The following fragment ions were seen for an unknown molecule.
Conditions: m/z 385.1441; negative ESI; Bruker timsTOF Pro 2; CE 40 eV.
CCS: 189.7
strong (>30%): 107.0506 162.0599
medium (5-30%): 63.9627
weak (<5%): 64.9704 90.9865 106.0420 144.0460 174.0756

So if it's [M+HCOO]-, the molecule itself is 385.1441 - 44.9982 = 340.1459 Da.
Mass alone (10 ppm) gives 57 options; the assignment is C16H24N2O4S, error +0.6 ppm, RDBE 6.
Proposed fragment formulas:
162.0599 C6H12NO2S-, loss of C11H13NO4
107.0506 C7H7O-, loss of C10H18N2O5S
63.9627 O2S-, loss of C17H25N2O4
Which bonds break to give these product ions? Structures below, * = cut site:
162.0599 *N1CCC(C)S(=O)(=O)CC1
107.0506 *Oc1cccc(C)c1
Candidate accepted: C1(C)CCN(C(=O)NCCOc2cccc(C)c2)CCS1(=O)=O, C16H24N2O4S.
